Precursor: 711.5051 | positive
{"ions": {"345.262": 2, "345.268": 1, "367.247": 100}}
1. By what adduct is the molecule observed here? [2M+Na]+
2. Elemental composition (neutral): C20H32N4O
3. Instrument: Bruker timsTOF Pro 2
4. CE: 20 eV
5. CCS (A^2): 262.4
